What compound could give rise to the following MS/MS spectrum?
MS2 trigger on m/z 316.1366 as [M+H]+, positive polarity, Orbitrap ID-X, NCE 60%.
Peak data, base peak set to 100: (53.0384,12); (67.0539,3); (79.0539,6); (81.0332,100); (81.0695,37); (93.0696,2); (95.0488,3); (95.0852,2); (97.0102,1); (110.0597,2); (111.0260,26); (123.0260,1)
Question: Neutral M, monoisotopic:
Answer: 315.1293
Question: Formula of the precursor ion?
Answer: C18H22NO2S+
Question: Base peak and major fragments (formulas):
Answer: 111.0260 C6H7S+; 81.0695 C6H9+; 81.0332 C5H5O+
Question: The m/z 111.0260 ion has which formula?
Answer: C6H7S+
Question: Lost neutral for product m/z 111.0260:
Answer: C12H15NO2
Question: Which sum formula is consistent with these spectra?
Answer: C18H21NO2S
Question: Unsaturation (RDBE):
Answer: 9
Question: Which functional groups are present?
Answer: amide; furan; thiophene
Question: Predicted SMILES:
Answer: c1csc(CCN(Cc2ccoc2)C(=O)C2CC=CCC2)c1
